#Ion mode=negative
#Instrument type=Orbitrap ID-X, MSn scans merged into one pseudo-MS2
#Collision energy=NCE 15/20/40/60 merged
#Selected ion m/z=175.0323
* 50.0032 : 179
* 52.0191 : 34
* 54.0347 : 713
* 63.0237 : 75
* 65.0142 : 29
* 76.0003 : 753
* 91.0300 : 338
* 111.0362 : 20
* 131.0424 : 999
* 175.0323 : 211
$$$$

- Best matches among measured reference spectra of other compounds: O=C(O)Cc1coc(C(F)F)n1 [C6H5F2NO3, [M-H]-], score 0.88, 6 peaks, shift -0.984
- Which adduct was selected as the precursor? [M-H]-
- Formula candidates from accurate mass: C6H6F2N2O2 (-0.9 ppm), C11H9Cl (+1.7 ppm), C7H10FO2P (-3.8 ppm); 4 CHNOPSFCl formulas within 5 ppm
- Predicted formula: C6H6F2N2O2
- Compound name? 3-(DIFLUOROMETHYL)-1-METHYL-1H-PYRAZOLE-4-CARBOXYLIC ACID
- Please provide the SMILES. c1(C(=O)O)cn(C)nc1C(F)F
